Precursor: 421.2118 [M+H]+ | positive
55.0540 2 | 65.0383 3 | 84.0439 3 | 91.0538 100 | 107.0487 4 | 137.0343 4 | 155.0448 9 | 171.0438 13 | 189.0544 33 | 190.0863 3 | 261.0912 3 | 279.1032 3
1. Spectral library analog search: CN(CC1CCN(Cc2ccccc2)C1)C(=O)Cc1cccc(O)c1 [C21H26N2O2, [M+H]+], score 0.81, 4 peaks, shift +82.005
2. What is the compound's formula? C25H28N2O4
3. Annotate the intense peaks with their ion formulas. 189.0544 C11H9O3+; 155.0448 C6H7N2O3+; 137.0343 C6H5N2O2+; 107.0487 C7H7O+; 91.0538 C7H7+
4. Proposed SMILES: O(C(=O)C1=C(C)NC(=O)NC1c1ccccc1OCc1ccccc1)C1CCCC1C
5. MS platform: Orbitrap ID-X
6. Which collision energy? NCE 60
